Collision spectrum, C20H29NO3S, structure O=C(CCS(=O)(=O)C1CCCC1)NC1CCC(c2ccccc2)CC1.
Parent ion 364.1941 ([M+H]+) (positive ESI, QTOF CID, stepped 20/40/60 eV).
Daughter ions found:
mz = [72.045, 74.990, 81.071, 91.055, 102.985, 117.038, 117.071, 120.012, 120.996, 159.118, 176.144, 189.059, 206.086, 230.155, 278.122, 296.133, 364.195]
i = [0.03, 0.04, 0.07, 0.59, 0.33, 0.04, 0.07, 0.06, 0.53, 0.16, 0.09, 0.41, 0.34, 0.31, 0.15, 0.09, 1.00]
annotation = ["C3H6NO+", "C2H3OS+", "C6H9+", "C7H7+", "C3H3O2S+", "C5H9OS+", "C9H9+", "C3H6NO2S+", "C3H5O3S+", "C12H15+", "C12H18N+", "C8H13O3S+", "C8H16NO3S+", "C15H20NO+", "C15H20NO2S+", "C15H22NO3S+", "C20H30NO3S+"]
Collision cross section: 199.7
